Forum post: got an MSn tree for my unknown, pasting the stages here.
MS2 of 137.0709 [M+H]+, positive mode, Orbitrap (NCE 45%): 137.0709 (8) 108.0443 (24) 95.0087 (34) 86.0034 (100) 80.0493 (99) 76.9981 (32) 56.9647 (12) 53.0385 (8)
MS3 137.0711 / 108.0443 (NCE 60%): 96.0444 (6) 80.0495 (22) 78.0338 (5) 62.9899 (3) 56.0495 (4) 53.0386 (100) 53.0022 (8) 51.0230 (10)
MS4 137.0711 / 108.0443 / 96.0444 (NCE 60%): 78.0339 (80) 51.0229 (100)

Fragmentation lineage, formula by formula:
C7H9N2O+, minus CH3N gives C6H6NO+, minus C gives C5H6NO+
Predicted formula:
C7H8N2O
Common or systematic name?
N-Methylnicotinamide
Annotation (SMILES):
CNC(=O)c1cccnc1
